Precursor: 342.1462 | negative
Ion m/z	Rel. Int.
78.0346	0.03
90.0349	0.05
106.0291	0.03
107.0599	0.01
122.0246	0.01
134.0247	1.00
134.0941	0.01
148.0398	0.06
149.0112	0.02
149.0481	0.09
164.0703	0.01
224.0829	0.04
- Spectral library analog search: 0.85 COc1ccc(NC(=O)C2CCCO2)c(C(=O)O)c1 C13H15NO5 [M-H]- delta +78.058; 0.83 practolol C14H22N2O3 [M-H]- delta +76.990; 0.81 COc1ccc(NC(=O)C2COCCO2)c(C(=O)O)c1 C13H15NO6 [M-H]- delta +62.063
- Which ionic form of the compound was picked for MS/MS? [M-H]-
- Which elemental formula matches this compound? C18H21N3O4
- Fragment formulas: 224.0829 C13H10N3O-, 149.0481 C8H7NO2-, 148.0398 C8H6NO2-, 134.0247 C7H4NO2-, 90.0349 C6H4N-
- Elucidated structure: COc1ccc2c(c1)OCCN2C(=O)c1n[nH]c2c1CC(C)OC2C
- Instrument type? Bruker timsTOF Pro 2
- Which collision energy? 60 eV
- CCS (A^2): 188.8
